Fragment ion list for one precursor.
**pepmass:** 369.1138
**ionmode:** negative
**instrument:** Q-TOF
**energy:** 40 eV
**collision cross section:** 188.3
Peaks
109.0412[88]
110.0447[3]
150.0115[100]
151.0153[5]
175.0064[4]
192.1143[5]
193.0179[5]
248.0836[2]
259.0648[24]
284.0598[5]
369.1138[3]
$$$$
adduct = [M-H]-
formula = C19H19ClN4O2
smiles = O=C(c1[nH]c2ccccc2c1Cl)N1CCCC(c2noc(C3CC3)n2)C1
